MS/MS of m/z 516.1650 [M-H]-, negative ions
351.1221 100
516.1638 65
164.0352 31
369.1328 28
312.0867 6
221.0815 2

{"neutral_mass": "517.1737", "formula": "C29H27NO8", "fragments": "369.1328 C21H21O6-, 351.1221 C21H19O5-, 312.0867 C17H14NO5-, 164.0352 C8H6NO3-", "class": "Benzene and substituted derivatives / Benzophenones", "smiles": "O=C(O)CCc1cc(C(=O)c2ccc(OC3CCCC3)cc2O)ccc1OCc1ccc2c(=O)[nH]oc2c1", "instrument": "Orbitrap ID-X", "collision_energy": "NCE 20"}
